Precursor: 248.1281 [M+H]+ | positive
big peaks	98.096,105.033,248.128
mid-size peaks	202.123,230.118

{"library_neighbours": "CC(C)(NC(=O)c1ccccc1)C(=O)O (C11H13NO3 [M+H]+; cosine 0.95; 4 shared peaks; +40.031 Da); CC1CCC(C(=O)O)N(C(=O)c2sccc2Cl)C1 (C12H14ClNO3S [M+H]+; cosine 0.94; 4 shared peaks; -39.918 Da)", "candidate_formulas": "C14H17NO3 (-0.1 ppm), C7H17N7OS (-2.9 ppm), C9H18ClN5O (+3.4 ppm); 6 CHNOPSFCl formulas within 5 ppm", "formula": "C14H17NO3", "precursor_ion": "C14H18NO3+", "groups": "carboxylic acid, amide, benzene ring, piperidine", "smiles": "CC1(C(=O)O)CCCCN1C(=O)c1ccccc1", "instrument": "Orbitrap ID-X", "collision_energy": "NCE 15%"}
